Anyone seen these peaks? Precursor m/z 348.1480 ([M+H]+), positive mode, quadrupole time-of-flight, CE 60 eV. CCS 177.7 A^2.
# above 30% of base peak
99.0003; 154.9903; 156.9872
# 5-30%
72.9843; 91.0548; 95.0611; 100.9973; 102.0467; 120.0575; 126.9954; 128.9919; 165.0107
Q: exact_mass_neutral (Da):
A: 347.1401
Q: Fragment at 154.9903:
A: C7H4ClO2+
Q: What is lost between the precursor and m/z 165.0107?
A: C9H17N3O
Q: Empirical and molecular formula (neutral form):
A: C18H22ClN3O2
Q: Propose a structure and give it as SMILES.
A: CCOc1cc(Cl)ccc1C(=O)N1CCC(Cc2cnn(C)c2)C1
Q: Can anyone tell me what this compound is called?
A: 4-{[1-(4-chloro-2-ethoxybenzoyl)pyrrolidin-3-yl]methyl}-1-methyl-1H-pyrazole
